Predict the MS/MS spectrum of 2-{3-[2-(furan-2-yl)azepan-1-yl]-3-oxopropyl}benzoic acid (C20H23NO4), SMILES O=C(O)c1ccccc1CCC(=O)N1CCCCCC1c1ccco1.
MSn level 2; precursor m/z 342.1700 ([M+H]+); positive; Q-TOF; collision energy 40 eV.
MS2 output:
- major (above 30% of base peak): 81.035 [C5H5O+] 131.050 [C9H7O+] 133.066 [C9H9O+] 296.165 [C19H22NO2+]
- moderate (5-30%): 98.097 [C6H12N+] 103.055 [C8H7+] 107.050 [C7H7O+] 159.045 [C10H7O2+]
